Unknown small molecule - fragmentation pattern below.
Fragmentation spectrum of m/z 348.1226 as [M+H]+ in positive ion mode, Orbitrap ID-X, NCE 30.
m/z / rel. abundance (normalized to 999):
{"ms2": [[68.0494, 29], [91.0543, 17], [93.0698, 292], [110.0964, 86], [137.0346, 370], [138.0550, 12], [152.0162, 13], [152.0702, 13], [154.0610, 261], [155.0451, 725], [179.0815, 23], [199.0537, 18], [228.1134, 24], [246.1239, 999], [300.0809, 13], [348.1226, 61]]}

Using [M+H]+, the arithmetic 348.1226 - 1.0073 gives 347.1153 Da for M.
Within 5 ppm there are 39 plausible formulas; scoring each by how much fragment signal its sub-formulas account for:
C11H15F2N7O4 -0.1 ppm, 99%
C16H18ClN5O2 +1.2 ppm, 99%
C12H19FN5O4P -1.6 ppm, 99%
C15H18N5O3P +1.7 ppm, 99%
C14H14FN7O3 +3.2 ppm, 99%
Explained-intensity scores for C16H18ClN5O2 and C11H15F2N7O4 are indistinguishable; the molecular formula is C16H18ClN5O2 (+1.2 ppm, RDBE 10).
Consistent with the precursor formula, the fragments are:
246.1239 C13H16N3O2+, loss of C3H3ClN2
154.0610 C6H8N3O2+, loss of C10H11ClN2
137.0346 C6H5N2O2+, loss of C10H14ClN3
110.0964 C7H12N+, loss of C9H7ClN4O2
93.0698 C7H9+, loss of C9H10ClN5O2
Fragment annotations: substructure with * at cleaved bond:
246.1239 *C1CC2CCC(C1)N2C(=O)c1ccc(=O)n(C)n1
154.0610 *N(*)C(=O)c1ccc(=O)n(C)n1
137.0346 *C(=O)c1ccc(=O)n(C)n1
110.0964 *C1CC2CCC(C1)N2*
All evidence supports C16H18ClN5O2 with the connectivity Cn1nc(C(=O)N2C3CCC2CC(n2cc(Cl)cn2)C3)ccc1=O.
